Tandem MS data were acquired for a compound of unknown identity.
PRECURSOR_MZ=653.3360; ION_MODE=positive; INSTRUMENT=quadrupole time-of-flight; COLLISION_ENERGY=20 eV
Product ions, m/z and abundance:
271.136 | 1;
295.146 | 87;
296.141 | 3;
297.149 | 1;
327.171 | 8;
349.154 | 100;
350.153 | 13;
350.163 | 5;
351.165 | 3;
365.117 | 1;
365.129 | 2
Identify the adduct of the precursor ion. [2M+H]+
Neutral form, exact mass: 326.1630
Precursor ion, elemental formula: C38H45N4O6+
Which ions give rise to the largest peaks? 327.171 C19H23N2O3+; 295.146 C18H19N2O2+
Molecular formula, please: C19H22N2O3
Functional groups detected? amide, methoxy, benzene ring
Enter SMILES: CCC(=O)Nc1cccc(C(=O)Nc2cccc(C(C)OC)c2)c1
